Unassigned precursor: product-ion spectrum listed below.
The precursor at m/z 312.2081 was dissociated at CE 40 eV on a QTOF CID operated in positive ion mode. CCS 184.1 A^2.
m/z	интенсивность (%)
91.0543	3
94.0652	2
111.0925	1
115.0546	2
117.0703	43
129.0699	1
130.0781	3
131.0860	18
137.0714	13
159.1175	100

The [M+H]+ assignment implies a neutral mass of 312.2081 - 1.0073 = 311.2008 Da.
14 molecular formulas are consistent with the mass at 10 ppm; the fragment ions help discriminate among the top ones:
C16H26FN3O2 -0.3 ppm, 98%
C17H30NO2P -1.9 ppm, 91%
C19H25N3O +3.4 ppm, 99%
C16H29N3OS -7.4 ppm, 98%
C12H22FN9 +8.4 ppm, 92%
Assigned: C19H25N3O; ppm error +3.4; rings + double bonds 9.
Annotated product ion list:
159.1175 C12H15+, loss of C7H11N3O
137.0714 C7H9N2O+, loss of C12H17N
131.0860 C10H11+, loss of C9H15N3O
117.0703 C9H9+, loss of C10H17N3O
Bond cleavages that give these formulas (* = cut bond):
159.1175 *C(C)c1ccc2c(c1)CCCC2
137.0714 *C(=O)N1CCC(C#N)CC1
131.0860 *c1ccc2c(c1)CCCC2
In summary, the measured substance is CC(NC(=O)N1CCC(C#N)CC1)c1ccc2c(c1)CCCC2, of composition C19H25N3O.
